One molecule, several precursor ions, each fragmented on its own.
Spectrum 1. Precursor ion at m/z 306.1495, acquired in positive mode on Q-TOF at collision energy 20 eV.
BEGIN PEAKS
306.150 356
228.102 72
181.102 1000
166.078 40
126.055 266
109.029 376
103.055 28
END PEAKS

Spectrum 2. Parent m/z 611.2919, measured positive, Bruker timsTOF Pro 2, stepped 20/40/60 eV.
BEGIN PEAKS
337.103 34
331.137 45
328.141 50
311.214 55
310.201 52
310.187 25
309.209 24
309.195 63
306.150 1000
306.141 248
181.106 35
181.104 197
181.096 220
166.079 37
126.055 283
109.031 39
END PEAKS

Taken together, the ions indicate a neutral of 305.1422 from 306.1495 as [M+H]+; 305.1423 from 611.2919 as [2M+H]+.
Which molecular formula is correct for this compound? C20H19NO2. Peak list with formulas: from the [M+H]+ precursor, 228.102 C14H14NO2+; 181.102 C14H13+; 166.078 C13H10+; 126.055 C6H8NO2+; 109.029 C6H5O2+. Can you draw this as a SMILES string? Cc1ccoc1C(=O)NCC(c1ccccc1)c1ccccc1.
